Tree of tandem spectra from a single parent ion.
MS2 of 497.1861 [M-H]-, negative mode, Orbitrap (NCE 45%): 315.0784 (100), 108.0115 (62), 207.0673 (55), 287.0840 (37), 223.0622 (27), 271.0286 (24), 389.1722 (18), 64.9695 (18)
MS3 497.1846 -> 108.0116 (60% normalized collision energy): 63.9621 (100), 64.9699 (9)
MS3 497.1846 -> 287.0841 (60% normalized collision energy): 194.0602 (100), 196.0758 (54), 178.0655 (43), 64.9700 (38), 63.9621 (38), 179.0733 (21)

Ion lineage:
C25H29N4O5S- -(C23H23N3O3)-> C2H6NO2S-
C25H29N4O5S- -(C7H18N2O3S)-> C18H11N2O2-
1. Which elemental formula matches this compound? C25H30N4O5S
2. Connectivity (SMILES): CN(C)S(=O)(=O)c1ccc(C(O)=C2C(=O)C(=O)N(CCN3CCCCC3)C2c2cccnc2)cc1
